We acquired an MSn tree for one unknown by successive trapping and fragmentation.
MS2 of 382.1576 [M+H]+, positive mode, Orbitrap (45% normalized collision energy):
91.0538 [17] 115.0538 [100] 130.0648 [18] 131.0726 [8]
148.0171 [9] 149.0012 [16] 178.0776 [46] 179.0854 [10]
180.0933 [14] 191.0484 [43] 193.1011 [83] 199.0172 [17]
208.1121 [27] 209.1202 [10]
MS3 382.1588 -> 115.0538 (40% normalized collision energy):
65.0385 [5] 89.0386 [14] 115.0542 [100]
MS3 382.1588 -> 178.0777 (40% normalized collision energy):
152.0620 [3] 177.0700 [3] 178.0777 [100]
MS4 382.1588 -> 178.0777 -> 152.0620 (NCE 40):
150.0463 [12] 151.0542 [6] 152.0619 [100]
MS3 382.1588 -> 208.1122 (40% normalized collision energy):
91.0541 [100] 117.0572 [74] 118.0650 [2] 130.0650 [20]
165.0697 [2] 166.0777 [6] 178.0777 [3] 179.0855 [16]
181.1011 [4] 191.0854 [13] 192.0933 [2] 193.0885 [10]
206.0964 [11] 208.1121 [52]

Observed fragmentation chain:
C21H24N3O2S+ -(C12H17N3O2S)-> C9H7+
C21H24N3O2S+ -(C7H14N3O2S)-> C14H10+ -(C2H2)-> C12H8+
C21H24N3O2S+ -(C6H10N2O2S)-> C15H14N+
{"formula": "C21H23N3O2S", "smiles": "CC(C)n1cnc(S(=O)(=O)N2Cc3ccccc3C(c3ccccc3)C2)c1", "name": "4-phenyl-2-{[1-(propan-2-yl)-1H-imidazol-4-yl]sulfonyl}-1,2,3,4-tetrahydroisoquinoline"}
